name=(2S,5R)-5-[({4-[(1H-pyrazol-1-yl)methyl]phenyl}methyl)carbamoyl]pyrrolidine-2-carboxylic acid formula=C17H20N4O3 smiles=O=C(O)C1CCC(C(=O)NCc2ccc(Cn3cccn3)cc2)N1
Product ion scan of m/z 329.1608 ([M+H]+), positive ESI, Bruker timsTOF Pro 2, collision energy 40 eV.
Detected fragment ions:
#mz  relative abundance
68.0504  26
91.0550  3
93.0710  13
94.0304  2
96.0449  8
105.0708  3
114.0557  100
119.0738  31
120.0813  79
144.0810  3
160.1126  3
169.0610  6
170.0971  5
171.0923  25
187.1242  7
197.1075  3
215.1184  20
Ion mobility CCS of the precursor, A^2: 167.9
